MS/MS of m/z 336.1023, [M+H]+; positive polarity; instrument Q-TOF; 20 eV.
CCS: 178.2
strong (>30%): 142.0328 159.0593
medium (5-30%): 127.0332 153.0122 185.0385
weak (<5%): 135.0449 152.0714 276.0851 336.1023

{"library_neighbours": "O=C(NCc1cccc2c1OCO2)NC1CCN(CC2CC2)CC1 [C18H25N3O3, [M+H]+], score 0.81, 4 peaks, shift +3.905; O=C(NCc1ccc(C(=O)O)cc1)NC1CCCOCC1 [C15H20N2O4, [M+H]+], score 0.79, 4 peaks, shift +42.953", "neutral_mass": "335.0940", "formula": "C15H17N3O4S", "precursor_ion": "C15H18N3O4S+", "fragments": "159.0593 C6H11N2OS+, 153.0122 C6H5N2OS+, 142.0328 C6H8NOS+, 127.0332 C5H7N2S+", "rdbe": "9", "smiles": "COCc1nc(CNC(=O)NCc2ccc(C(=O)O)cc2)cs1", "name": "4-{[({[2-(methoxymethyl)-1,3-thiazol-4-yl]methyl}carbamoyl)amino]methyl}benzoic acid"}
